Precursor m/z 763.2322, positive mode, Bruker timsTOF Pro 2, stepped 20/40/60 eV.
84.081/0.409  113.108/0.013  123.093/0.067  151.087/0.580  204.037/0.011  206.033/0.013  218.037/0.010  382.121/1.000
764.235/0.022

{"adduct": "[2M+H]+", "formula": "C17H21Cl2N5O", "fragments": "84.081 C5H10N+", "groups": "amide, secondary amine, benzene ring, pyrrolidine, aryl chloride", "smiles": "CC(Cc1c(Cl)cccc1Cl)NC(=O)c1cn(CC2CCCN2)nn1", "name": "N-[1-(2,6-dichlorophenyl)propan-2-yl]-1-[(pyrrolidin-2-yl)methyl]-1H-1,2,3-triazole-4-carboxamide"}
